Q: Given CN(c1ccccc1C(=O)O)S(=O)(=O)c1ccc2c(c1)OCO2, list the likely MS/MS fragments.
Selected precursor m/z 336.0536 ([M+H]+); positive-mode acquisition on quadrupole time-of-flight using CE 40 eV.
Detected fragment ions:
```text
104.0501   47
105.0578   100
116.0496   20
121.0287   54
133.0524   48
134.0602   65
151.0630   72
254.0815   12
```
CCS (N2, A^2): 164.6
